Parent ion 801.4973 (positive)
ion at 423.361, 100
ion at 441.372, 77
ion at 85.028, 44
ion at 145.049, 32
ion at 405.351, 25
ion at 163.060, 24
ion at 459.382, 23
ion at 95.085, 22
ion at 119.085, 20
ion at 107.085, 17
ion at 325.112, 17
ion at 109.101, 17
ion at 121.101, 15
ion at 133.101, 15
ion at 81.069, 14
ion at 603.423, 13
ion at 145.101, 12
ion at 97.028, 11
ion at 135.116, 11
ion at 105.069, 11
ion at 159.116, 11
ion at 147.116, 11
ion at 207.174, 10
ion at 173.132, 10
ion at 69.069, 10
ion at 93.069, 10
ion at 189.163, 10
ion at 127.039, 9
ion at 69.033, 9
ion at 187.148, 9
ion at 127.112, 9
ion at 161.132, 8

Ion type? [M+H]+. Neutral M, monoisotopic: 800.4922. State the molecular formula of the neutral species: C42H72O14. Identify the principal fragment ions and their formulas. 441.372 C30H49O2+; 423.361 C30H47O+; 405.351 C30H45+; 145.049 C6H9O4+; 85.028 C4H5O2+. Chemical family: Steroids and steroid derivatives. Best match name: Mogroside IIA1. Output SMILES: CC(CCC(OC1OC(COC2OC(CO)C(O)C(O)C2O)C(O)C(O)C1O)C(C)(C)O)C1CCC2(C)C3CC=C4C(CCC(O)C4(C)C)C3(C)C(O)CC12C. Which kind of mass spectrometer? Orbitrap ID-X. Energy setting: merged NCE 15/20/60.
